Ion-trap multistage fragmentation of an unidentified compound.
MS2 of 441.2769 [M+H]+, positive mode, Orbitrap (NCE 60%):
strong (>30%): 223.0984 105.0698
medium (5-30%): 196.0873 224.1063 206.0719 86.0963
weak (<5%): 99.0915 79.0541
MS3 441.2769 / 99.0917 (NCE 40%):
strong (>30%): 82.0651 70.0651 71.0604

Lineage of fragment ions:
C27H33N6+, minus C22H22N4 gives C5H11N2+
formula	C27H32N6
class	Organoheterocyclic compounds > Pyrroles > Substituted pyrroles
smiles	N(c1ncnc2[nH]c(-c3ccc(CN4CCN(CC)CC4)cc3)cc12)C(C)c1ccccc1
name	6-[4-[(4-ethylpiperazin-1-yl)methyl]phenyl]-N-[(1R)-1-phenylethyl]-1,7-dihydropyrrolo[2,3-d]pyrimidin-4-imine
